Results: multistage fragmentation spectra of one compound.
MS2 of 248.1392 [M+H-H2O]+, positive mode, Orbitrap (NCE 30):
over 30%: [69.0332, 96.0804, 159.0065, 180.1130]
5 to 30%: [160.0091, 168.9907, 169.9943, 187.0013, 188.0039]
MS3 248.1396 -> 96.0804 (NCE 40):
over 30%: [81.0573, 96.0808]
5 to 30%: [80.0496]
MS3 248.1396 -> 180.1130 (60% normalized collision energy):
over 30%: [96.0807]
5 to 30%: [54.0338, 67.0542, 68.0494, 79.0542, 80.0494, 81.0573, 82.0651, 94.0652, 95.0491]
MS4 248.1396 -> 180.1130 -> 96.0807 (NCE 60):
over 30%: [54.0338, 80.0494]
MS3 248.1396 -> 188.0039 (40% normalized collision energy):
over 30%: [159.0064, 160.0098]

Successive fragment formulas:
C13H18N3O2+ -(C7H8N2O2)-> C6H10N+
C13H18N3O2+ -(C4H4O)-> C9H14N3O+ -(C3H4N2O)-> C6H10N+
- Predicted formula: C13H19N3O3
- Structure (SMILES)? Cc1noc(CC2(O)CCCN(C(=O)C3CC3)C2)n1
